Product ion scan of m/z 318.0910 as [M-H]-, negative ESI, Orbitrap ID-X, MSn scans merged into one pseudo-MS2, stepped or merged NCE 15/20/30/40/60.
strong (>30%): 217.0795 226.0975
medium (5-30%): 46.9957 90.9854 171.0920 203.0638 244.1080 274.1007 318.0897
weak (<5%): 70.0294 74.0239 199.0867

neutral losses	CO2 (carbon dioxide) to 274.1007
formula	C15H17N3O3S
smiles	N#Cc1cc2c(nc1SCC(=O)NCC(=O)O)CCCCC2
